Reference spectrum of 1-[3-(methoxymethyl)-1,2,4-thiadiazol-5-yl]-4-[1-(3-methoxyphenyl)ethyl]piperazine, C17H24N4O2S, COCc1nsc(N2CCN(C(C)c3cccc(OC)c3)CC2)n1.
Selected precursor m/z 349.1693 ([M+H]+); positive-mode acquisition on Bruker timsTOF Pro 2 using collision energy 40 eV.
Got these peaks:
      Ion m/z intensity [%]           Ion
     181.1025            74
     180.0910            35
     166.0759            28
     165.0698            23
     153.0714            27
     142.0445            16      C5H8N3S+
     135.0856            19
     135.0803           100       C9H11O+
     122.0840            21
     105.0701            27         C8H9+
     103.0546            75         C8H7+
      77.0392            51         C6H5+
Ion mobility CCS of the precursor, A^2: 186.9
